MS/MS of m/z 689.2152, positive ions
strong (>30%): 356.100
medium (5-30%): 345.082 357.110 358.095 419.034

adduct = [2M+Na]+
formula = C14H18F3N3OS
instrument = Bruker timsTOF Pro 2
collision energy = 60 eV
ccs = 243.6
